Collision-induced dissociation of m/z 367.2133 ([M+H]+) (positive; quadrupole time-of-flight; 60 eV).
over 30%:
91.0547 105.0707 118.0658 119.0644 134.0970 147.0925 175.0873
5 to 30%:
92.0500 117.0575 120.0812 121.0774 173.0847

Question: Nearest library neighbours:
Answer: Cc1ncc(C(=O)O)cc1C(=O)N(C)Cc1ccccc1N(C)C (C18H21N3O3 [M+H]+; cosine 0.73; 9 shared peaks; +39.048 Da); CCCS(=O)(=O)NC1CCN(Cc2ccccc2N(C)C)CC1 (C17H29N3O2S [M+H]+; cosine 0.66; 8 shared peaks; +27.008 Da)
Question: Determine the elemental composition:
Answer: C21H26N4O2
Question: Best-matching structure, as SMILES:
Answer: Cc1cc(CN(C)C)cc(NC(=O)C2CC(=O)N(C)C2c2cccnc2)c1
